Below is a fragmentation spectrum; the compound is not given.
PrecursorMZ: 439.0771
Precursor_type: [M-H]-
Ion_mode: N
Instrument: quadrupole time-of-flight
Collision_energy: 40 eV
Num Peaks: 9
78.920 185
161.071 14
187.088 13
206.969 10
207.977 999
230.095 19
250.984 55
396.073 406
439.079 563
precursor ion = C21H20BrN4O2-
neutral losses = CHNO (isocyanic acid) to 396.073
formula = C21H21BrN4O2
rdbe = 13
groups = amide; urea; benzene ring; indole; aryl bromide
smiles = Cc1c(Br)ccc2[nH]c(C(=O)NC(C)c3cccc(N4CCNC4=O)c3)cc12
name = 5-bromo-4-methyl-N-{1-[3-(2-oxoimidazolidin-1-yl)phenyl]ethyl}-1H-indole-2-carboxamide
